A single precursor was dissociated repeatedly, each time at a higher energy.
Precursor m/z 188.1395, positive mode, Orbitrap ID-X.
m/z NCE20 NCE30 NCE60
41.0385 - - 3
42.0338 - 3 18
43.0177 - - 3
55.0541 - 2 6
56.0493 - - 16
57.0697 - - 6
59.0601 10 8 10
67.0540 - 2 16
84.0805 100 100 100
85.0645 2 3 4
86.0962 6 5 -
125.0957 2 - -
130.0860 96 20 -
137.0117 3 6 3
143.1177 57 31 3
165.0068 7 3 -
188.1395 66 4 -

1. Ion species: [M+H]+
2. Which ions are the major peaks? 143.1177 C7H15N2O+; 130.0860 C6H12NO2+; 84.0805 C5H10N+; 67.0540 C5H7+; 59.0601 C2H7N2+; 56.0493 C3H6N+; 42.0338 C2H4N+
3. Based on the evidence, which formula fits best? C8H17N3O2
4. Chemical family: Organic acids and derivatives > Carboxylic acids and derivatives > Amino acids, peptides, and analogues
5. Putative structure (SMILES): CC(N)=NCCCCC(N)C(=O)O
6. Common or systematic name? (2S)-2-amino-6-(ethanimidoylamino)hexanoic acid
